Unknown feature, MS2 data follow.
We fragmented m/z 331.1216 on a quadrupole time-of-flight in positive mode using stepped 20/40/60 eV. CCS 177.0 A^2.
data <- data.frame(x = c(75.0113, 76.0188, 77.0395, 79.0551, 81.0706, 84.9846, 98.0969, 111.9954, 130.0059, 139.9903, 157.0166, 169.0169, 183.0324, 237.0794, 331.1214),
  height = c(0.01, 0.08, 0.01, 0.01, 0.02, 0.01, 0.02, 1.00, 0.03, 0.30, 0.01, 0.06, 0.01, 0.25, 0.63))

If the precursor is [M+H]+, then M = 331.1216 - 1.0073 = 330.1143 Da.
Neutral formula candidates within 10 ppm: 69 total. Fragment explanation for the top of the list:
C18H19ClN2O2 +2.5 ppm, 100%
C9H18N10S2 -4.3 ppm, 100%
C13H20Cl2N6 +5.1 ppm, 100%
C12H14N10S +5.9 ppm, 100%
C9H18N10S2 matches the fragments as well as C18H19ClN2O2; still, the formula is C18H19ClN2O2 (+2.5 ppm, RDBE 10).
Breaking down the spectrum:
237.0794 C12H14ClN2O+, loss of C6H6O
169.0169 C7H6ClN2O+, loss of C11H14O
139.9903 C6H3ClNO+, loss of C12H17NO
111.9954 C5H3ClN+, loss of C13H17NO2
76.0188 C5H2N+, loss of C13H18ClNO2
Fragment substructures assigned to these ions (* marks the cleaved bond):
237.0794 *CC1CCN(C(=O)c2ccc(Cl)cn2)CC1
139.9903 *C(=O)c1ccc(Cl)cn1
111.9954 *c1ccc(Cl)cn1
76.0188 *c1ccc(*)nc1
The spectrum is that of 5-chloro-2-[4-(phenoxymethyl)piperidine-1-carbonyl]pyridine, C18H19ClN2O2, SMILES O=C(c1ccc(Cl)cn1)N1CCC(COc2ccccc2)CC1.
